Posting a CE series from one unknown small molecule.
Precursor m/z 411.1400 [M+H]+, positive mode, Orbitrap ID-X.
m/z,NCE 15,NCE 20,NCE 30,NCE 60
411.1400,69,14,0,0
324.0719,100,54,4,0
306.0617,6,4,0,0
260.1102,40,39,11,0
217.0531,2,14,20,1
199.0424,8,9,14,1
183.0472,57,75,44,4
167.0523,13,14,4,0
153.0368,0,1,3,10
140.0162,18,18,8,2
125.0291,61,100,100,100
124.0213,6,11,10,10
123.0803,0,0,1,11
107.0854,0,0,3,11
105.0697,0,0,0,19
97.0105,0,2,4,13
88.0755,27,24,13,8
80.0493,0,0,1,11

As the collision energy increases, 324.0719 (C15H18NO3S2+) gives way to 125.0291 (C6H7NS+) as the dominant ion.
What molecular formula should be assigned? C19H26N2O4S2. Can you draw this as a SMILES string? COc1cc(C)c(C)cc1S(=O)(=O)NCC(c1cccs1)N1CCOCC1.
